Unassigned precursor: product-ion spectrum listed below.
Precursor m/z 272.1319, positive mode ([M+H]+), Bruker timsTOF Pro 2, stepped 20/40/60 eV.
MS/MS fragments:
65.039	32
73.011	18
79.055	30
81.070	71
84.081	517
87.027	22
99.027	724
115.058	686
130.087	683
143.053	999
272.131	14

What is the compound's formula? C13H21NO3S. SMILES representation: C1CCCC(C(=O)O)N1C(=O)CC1CCSCC1.
